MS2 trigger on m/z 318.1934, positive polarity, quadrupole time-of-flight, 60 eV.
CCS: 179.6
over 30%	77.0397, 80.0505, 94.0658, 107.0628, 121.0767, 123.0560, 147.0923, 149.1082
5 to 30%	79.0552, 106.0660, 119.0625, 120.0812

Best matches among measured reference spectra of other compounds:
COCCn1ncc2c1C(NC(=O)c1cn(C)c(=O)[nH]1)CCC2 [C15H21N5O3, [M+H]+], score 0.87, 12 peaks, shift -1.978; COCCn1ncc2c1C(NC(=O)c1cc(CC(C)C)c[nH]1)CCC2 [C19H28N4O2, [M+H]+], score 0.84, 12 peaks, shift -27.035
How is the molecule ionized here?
[M+H]+
Possible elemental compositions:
C13H24FN5O3 (-0.6 ppm), C15H28ClN3O2 (-2.8 ppm), C16H23N5O2 (+3.0 ppm), C15H27NO6 (+7.2 ppm); 16 CHNOPSFCl formulas within 10 ppm
Neutral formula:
C16H23N5O2
What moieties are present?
amide, methoxy, imidazole, pyrazole
Structure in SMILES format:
C1(NC(=O)c2nc(C)[nH]c2C)CCCc2cnn(CCOC)c21
